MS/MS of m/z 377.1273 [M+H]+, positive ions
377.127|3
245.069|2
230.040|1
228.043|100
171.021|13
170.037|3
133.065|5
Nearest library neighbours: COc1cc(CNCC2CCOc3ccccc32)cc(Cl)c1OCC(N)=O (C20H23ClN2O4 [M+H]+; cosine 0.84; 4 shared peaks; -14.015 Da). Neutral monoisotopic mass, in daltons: 376.1190. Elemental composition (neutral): C19H21ClN2O4. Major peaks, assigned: 228.043 C10H11ClNO3+; 171.021 C8H8ClO2+; 133.065 C9H9O+. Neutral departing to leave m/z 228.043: C9H11NO. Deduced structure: NC(=O)COc1c(Cl)cc(CNC2c3ccccc3CC2O)cc1OC. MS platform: Bruker timsTOF Pro 2. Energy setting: 20 eV. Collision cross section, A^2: 184.4.
